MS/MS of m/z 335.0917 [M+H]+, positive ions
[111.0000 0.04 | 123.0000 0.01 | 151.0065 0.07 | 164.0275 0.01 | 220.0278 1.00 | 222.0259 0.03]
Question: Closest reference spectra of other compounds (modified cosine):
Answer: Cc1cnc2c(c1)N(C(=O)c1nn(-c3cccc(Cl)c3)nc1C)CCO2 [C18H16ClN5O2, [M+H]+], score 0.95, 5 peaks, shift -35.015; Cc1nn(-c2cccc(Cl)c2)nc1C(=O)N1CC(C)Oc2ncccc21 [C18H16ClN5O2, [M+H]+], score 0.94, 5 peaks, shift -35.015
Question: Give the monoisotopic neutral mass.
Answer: 334.0833
Question: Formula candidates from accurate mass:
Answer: C15H15ClN4O3 (+3.5 ppm), C21H15FOS (+5.0 ppm), C9H13F2N8O2P (-6.9 ppm), C16H10N6O3 (+8.9 ppm); 99 CHNOPSFCl formulas within 10 ppm
Question: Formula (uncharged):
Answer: C15H15ClN4O3
Question: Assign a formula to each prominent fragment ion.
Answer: 220.0278 C10H7ClN3O+, 111.0000 C6H4Cl+
Question: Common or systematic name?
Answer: (2S)-1-[2-(3-chlorophenyl)-5-methyl-2H-1,2,3-triazole-4-carbonyl]pyrrolidine-2-carboxylic acid
Question: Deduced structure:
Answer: Cc1nn(-c2cccc(Cl)c2)nc1C(=O)N1CCCC1C(=O)O
Question: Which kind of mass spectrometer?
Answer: Bruker timsTOF Pro 2
Question: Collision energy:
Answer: 40 eV
Question: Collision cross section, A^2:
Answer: 178.8
